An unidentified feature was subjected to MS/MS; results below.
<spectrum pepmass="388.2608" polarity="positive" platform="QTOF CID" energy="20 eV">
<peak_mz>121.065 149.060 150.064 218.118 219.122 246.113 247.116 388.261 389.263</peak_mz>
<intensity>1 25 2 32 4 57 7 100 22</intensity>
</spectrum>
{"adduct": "[M+H]+", "formula": "C22H33N3O3", "groups": "amide, tertiary amine, benzene ring, pyrrolidine", "smiles": "C1CCN(C(=O)c2ccccc2OCC)C1C(=O)N1CCC(CN(C)CC)C1"}
